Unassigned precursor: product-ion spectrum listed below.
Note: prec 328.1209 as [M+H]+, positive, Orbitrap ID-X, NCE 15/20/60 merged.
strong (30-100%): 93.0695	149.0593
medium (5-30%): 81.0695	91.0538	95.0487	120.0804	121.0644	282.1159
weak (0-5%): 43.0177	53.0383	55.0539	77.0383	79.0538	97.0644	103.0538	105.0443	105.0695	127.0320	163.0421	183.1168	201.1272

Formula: C15H21NO5S
Groups: carboxylic acid, sulfonamide, benzene ring
Smiles: Cc1cccc(C(NS(=O)(=O)CC2CCCCO2)C(=O)O)c1
